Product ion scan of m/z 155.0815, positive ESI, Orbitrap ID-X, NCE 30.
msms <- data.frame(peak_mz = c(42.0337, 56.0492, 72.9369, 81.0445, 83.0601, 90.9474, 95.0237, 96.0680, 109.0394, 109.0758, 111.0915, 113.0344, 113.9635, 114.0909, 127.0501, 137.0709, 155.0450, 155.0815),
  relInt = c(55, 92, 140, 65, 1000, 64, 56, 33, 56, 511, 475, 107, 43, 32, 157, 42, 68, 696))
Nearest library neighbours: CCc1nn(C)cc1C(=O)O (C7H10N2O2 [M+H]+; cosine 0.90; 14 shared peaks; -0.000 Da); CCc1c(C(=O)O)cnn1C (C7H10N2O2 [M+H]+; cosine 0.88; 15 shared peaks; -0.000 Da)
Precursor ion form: [M+H]+
Q: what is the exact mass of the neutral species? 154.0742
From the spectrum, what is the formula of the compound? C7H10N2O2
Substructures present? carboxylic acid; imidazole
Putative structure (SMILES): n1ccn(C(C)C)c1C(=O)O
